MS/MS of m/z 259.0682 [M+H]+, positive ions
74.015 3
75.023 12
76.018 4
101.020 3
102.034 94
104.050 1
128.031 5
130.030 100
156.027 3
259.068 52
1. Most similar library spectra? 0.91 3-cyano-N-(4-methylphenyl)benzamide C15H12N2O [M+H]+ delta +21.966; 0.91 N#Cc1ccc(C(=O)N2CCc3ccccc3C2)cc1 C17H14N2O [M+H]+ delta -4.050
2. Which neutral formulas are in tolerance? C9H14N4OS2 (+0.1 ppm), C14H8F2N2O (+1.8 ppm), C6H15FN4O2S2 (-4.3 ppm); 34 CHNOPSFCl formulas within 10 ppm
3. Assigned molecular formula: C14H8F2N2O
4. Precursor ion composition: C14H9F2N2O+
5. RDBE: 11
6. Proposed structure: c1(NC(=O)c2cccc(C#N)c2)ccc(F)cc1F
7. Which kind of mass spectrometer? Bruker timsTOF Pro 2
8. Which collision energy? 20/40/60 eV combined
9. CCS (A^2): 158.9
